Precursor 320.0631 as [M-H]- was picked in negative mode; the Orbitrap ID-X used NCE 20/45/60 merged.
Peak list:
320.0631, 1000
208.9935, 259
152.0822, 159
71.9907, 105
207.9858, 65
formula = C15H16ClN3OS
smiles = O=C(CN1CCCC1)Nc1nc(-c2ccc(Cl)cc2)cs1
